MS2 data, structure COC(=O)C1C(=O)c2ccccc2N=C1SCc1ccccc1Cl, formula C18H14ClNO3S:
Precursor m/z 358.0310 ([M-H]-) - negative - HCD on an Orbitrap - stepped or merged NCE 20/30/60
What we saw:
strong (>30%): 189.0238 358.0284 [C18H13ClNO3S-]
medium (5-30%): 144.0442 [C9H6NO-] 147.0136 158.0598 [C10H8NO-] 174.0546 [C10H8NO2-] 175.0082 188.0160 201.9951 [C10H4NO2S-] 202.0494 [C11H8NO3-] 221.0135 233.0134 290.0261 [C17H8NO2S-] 326.0025 [C17H9ClNO2S-]
weak (<5%): 57.9750 [CNS-] 130.0651 [C9H8N-] 142.0285 143.0366 [C9H5NO-] 203.0027 [C10H5NO2S-] 234.0362
